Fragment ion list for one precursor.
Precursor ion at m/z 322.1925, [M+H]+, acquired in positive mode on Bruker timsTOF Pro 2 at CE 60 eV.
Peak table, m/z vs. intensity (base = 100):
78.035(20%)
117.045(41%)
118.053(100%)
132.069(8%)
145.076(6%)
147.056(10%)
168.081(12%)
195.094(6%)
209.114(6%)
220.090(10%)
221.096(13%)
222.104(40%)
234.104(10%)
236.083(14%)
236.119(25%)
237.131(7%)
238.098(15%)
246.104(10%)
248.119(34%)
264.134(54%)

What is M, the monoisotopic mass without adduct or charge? 321.1841. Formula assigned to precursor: C20H24N3O+. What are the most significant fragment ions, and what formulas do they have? 248.119 C16H14N3+; 238.098 C14H12N3O+; 236.119 C15H14N3+; 118.053 C7H6N2+; 117.045 C7H5N2+. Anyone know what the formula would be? C20H23N3O. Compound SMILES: CC(C)c1cccc(C(C)C)c1NC(=O)c1ccc2nccn2c1.
